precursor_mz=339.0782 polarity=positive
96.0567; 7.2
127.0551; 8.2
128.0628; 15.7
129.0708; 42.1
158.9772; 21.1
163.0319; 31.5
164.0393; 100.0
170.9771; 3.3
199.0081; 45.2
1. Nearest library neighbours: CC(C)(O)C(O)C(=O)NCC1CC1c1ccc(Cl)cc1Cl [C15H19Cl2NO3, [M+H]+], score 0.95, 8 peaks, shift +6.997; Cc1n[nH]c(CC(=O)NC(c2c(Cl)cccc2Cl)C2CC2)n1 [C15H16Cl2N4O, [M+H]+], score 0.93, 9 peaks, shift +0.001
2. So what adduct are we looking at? [M+H]+
3. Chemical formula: C15H16Cl2N4O
4. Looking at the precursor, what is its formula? C15H17Cl2N4O+
5. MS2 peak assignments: 199.0081 C10H9Cl2+, 164.0393 C10H9Cl+, 163.0319 C10H8Cl+, 158.9772 C7H5Cl2+, 129.0708 C10H9+, 128.0628 C10H8+, 127.0551 C10H7+, 96.0567 C4H6N3+
6. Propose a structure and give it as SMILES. CC(NC(=O)C1(c2c(Cl)cccc2Cl)CCC1)c1nc[nH]n1
7. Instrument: Bruker timsTOF Pro 2
8. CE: 40 eV
9. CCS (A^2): 172.7
